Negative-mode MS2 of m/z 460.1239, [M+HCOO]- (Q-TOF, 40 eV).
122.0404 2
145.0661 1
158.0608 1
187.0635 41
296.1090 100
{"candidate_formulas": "C22H22FNO4S (+0.8 ppm), C19H27Cl2N3OS (+1.2 ppm), C16H31Cl2N3OS2 (-6.9 ppm), C12H26ClN7O3S2 (+7.2 ppm), C9H22Cl2F3N9O2 (+7.6 ppm); 171 CHNOPSFCl formulas within 10 ppm", "formula": "C22H22FNO4S", "fragments": "296.1090 C18H15FNO2-", "rdbe": "12", "smiles": "Cc1ccc2c(CC(=O)N(Cc3ccc(F)cc3)C3CCS(=O)(=O)C3)coc2c1"}
